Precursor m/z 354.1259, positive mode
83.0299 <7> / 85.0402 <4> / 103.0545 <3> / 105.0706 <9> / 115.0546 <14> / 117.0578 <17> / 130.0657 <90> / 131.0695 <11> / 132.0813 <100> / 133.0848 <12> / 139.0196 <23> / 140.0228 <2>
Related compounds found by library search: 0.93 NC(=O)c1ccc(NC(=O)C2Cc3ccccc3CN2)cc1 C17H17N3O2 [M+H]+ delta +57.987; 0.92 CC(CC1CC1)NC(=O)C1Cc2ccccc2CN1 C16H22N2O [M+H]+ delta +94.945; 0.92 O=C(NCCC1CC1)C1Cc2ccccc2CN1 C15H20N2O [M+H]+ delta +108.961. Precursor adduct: [M+H]+. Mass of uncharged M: 353.1176. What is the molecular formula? C19H16FN3O3. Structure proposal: Cc1nnc(C2Cc3ccccc3CN2C(=O)c2c(O)cccc2F)o1. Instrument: Bruker timsTOF Pro 2. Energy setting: 60 eV. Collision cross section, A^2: 175.8.
